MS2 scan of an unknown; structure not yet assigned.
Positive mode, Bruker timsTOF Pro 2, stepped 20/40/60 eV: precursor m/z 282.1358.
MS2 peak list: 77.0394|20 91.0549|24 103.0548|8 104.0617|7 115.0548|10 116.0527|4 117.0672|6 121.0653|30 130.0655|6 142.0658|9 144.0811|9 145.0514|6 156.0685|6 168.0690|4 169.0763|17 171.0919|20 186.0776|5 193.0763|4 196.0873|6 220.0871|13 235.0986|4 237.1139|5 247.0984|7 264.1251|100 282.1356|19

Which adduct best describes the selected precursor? [M+H]+
Molecule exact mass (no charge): 281.1277
Which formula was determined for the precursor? C15H16N5O+
Predicted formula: C15H15N5O
Which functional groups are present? alcohol, aniline nitrogen, benzene ring, pyrazole
Best-matching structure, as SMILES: OCc1cccc(CNc2cncc(-n3cccn3)n2)c1
